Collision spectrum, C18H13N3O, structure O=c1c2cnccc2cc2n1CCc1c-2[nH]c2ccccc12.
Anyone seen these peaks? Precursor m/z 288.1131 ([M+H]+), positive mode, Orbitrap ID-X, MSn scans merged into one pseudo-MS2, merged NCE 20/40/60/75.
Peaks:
s [> 30 %] at m/z 244.0869 [C16H10N3+]; 273.0898 [C17H11N3O+]; 288.1132 [C18H14N3O+].
m [5–30 %] at m/z 63.0228; 117.0445 [C7H5N2+]; 216.0683; 243.0791; 245.0948; 272.0820 [C17H10N3O+]; 286.0977.
w [≤ 5 %] at m/z 190.0650; 217.0761.
